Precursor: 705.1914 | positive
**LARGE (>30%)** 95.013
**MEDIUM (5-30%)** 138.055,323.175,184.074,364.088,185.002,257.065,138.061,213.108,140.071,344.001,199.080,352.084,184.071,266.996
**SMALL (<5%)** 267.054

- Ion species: [2M+Na]+
- Candidate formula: C17H15N3O5
- Parent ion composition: C34H30N6NaO10+
- Annotated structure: COC(=O)c1ccc(-c2noc(C(C)NC(=O)c3ccoc3)n2)cc1
- Instrument: Bruker timsTOF Pro 2
- Collision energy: 60 eV
- CCS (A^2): 249.7
